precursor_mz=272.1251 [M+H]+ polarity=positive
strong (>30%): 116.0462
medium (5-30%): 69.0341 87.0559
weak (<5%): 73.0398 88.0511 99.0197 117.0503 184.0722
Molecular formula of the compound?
C11H17N3O5
Formula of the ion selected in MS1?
C11H18N3O5+
Peak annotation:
116.0462 C3H6N3O2+, 87.0559 C3H7N2O+, 69.0341 C4H5O+
Please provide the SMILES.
n1(CC(=O)NC2COCC2OCC)nc(C)oc1=O
Name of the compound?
rac-N-[(3R,4S)-4-ethoxyoxolan-3-yl]-2-(5-methyl-2-oxo-2,3-dihydro-1,3,4-oxadiazol-3-yl)acetamide
Which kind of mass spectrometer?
Bruker timsTOF Pro 2
Which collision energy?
40 eV
